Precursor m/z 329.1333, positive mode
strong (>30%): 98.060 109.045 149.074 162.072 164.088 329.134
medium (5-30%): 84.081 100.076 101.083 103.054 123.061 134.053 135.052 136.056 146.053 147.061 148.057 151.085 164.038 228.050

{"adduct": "[M+H]+", "formula": "C15H21FN2O3S", "fragments": "164.088 C10H11FN+; 149.074 C5H13N2OS+; 109.045 C7H6F+", "diagnostic_ions": "109.045 = fluorobenzyl", "groups": "sulfonamide; benzene ring; morpholine; aryl fluoride", "smiles": "CC1CN(S(=O)(=O)N2CCc3ccc(F)cc3C2C)CCO1", "instrument": "Bruker timsTOF Pro 2", "collision_energy": "stepped 20/40/60 eV", "ccs": "167.0"}
